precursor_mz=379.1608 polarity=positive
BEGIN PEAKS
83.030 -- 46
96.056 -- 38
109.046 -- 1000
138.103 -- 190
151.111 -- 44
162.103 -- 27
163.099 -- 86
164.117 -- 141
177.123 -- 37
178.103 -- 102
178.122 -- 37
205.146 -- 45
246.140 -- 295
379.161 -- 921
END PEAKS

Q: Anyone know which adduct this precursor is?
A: [M+H]+
Q: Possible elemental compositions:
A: C17H28ClFN2O2S (-2.3 ppm), C18H23FN4O2S (+2.5 ppm), C15H27FN4O2S2 (-6.4 ppm); 104 CHNOPSFCl formulas within 10 ppm
Q: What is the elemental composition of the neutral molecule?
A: C18H23FN4O2S
Q: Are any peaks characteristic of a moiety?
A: 109.046 = fluorobenzyl
Q: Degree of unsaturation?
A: 9
Q: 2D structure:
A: O=S(=O)(Cc1ccccc1F)N1CCCC1c1nnc2n1CCCCC2
Q: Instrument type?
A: Bruker timsTOF Pro 2
Q: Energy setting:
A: stepped 20/40/60 eV
Q: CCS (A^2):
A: 179.6
